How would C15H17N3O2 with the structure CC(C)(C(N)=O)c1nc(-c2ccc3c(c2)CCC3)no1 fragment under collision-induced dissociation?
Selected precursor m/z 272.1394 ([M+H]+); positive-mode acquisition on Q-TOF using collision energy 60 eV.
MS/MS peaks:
86.060 2 C4H8NO+
91.055 61 C7H7+
105.071 3 C8H9+
115.055 100 C9H7+
117.070 23 C9H9+
131.061 3 C8H7N2+
157.077 3 C10H9N2+
199.125 2 C13H15N2+
Ion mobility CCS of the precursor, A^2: 166.8
